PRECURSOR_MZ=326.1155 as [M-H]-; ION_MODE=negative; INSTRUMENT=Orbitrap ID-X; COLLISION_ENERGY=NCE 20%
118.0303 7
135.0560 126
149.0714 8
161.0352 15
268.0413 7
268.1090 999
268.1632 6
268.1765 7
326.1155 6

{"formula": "C17H17N3O4", "fragments": "268.1090 C15H14N3O2-, 135.0560 C7H7N2O-", "groups": "carboxylic acid, urea, benzene ring", "smiles": "c1cc(OCC(=O)O)ccc1C=NNC(=O)Nc1ccc(C)cc1"}
